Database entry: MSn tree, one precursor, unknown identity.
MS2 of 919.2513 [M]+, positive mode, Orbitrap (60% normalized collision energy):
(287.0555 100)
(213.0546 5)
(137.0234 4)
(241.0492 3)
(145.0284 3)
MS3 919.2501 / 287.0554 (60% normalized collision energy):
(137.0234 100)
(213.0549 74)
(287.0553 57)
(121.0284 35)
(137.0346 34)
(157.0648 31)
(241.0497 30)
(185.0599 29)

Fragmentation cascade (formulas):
C42H47O23+, minus C27H36O17 gives C15H11O6+
1. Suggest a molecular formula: C42H47O23+
2. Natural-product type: Shikimates and Phenylpropanoids > Flavonoids > Anthocyanidins
3. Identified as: Cyanidin 3-xylosyl(feruloylglucosyl)galactoside
4. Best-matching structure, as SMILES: COc1cc(C=CC(=O)OCC2OC(OCC3OC(Oc4cc5c(O)cc(O)cc5[o+]c4-c4ccc(O)c(O)c4)C(OC4OCC(O)C(O)C4O)C(O)C3O)C(O)C(O)C2O)ccc1O
5. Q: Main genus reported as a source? Daucus
